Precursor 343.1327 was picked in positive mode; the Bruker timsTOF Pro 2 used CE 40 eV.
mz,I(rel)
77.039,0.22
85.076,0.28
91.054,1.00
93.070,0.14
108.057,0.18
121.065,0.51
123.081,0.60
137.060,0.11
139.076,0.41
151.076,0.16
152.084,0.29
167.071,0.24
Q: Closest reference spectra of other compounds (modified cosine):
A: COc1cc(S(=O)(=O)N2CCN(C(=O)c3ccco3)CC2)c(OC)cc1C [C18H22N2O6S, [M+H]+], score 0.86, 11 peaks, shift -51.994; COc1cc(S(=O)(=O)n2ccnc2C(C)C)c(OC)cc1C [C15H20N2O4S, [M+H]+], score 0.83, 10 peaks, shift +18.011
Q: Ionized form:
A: [M+H]+
Q: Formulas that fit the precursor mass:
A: C15H22N2O5S (+1.4 ppm), C16H23FN2OS2 (+5.4 ppm), C12H26N2O5S2 (-8.4 ppm); 75 CHNOPSFCl formulas within 10 ppm
Q: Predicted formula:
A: C15H22N2O5S
Q: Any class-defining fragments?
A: 77.039 = phenyl
Q: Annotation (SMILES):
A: COc1cc(S(=O)(=O)N2CCN(C(C)=O)CC2)c(OC)cc1C
